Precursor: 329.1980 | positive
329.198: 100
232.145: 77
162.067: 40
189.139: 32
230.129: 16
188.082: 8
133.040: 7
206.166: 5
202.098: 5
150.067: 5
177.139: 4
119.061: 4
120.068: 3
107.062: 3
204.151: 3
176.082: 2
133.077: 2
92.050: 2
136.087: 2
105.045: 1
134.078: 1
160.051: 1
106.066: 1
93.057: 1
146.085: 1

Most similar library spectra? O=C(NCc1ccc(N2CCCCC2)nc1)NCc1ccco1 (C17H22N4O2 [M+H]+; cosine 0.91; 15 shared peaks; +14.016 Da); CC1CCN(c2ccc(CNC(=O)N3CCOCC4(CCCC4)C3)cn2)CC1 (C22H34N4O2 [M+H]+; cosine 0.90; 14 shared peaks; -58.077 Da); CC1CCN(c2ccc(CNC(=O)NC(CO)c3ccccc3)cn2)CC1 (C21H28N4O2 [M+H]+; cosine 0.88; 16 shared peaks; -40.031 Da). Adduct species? [M+H]+. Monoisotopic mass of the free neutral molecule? 328.1899. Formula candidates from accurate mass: C18H24N4O2 (+2.4 ppm), C11H29FN6S2 (+8.6 ppm), C11H29N4O5P (+9.6 ppm); 30 CHNOPSFCl formulas within 10 ppm. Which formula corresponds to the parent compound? C18H24N4O2. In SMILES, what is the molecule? CC1CCN(c2ccc(CNC(=O)NCc3ccco3)cn2)CC1. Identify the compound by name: 3-[(furan-2-yl)methyl]-1-{[6-(4-methylpiperidin-1-yl)pyridin-3-yl]methyl}urea. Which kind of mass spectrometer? Bruker timsTOF Pro 2. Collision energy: stepped 20/40/60 eV. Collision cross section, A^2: 187.2.
